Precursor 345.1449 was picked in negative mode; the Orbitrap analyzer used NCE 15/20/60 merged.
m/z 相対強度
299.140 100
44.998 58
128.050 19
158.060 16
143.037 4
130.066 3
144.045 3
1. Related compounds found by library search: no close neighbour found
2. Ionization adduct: [M+HCOO]-
3. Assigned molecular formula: C17H20N2O3
4. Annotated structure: COc1ccc2nccc(C(=O)NCC3CCOCC3)c2c1
